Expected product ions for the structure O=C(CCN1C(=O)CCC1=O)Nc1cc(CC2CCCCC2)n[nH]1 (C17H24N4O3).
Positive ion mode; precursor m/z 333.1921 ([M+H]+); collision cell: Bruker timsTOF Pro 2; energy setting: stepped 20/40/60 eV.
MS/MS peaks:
- 84.056;40
- 112.040;32
- 126.055;61
- 154.050;384
- 180.150;1000
- 216.150;214
- 315.183;41
- 333.193;645
